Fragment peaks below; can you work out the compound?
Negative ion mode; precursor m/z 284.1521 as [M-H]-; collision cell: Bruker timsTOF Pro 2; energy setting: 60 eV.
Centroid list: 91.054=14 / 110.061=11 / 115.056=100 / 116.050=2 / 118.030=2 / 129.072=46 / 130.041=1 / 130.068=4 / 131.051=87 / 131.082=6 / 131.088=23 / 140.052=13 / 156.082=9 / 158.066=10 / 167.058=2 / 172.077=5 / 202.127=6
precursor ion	C15H18N5O-
fragments	131.051 C9H7O-, 129.072 C10H9-, 115.056 C9H7-
formula	C15H19N5O
groups	amide, benzene ring, pyrrolidine
name	1-[2-(2-methylphenyl)pyrrolidin-1-yl]-3-(2H-1,2,3,4-tetrazol-5-yl)propan-1-one
smiles	Cc1ccccc1C1CCCN1C(=O)CCc1nn[nH]n1
